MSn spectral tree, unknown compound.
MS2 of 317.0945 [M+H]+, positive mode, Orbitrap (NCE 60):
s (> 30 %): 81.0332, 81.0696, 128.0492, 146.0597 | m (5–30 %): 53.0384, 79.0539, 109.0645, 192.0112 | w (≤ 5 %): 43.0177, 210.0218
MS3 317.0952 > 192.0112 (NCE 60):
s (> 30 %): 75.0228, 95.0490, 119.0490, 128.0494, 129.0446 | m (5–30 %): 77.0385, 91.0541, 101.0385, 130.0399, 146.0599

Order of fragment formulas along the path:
C16H17N2O3S+ -(C7H11NO)-> C9H6NO2S+
Question: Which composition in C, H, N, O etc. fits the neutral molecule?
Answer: C16H16N2O3S
Question: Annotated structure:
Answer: CC(Cc1ccoc1)NS(=O)(=O)c1cccc2cccnc12
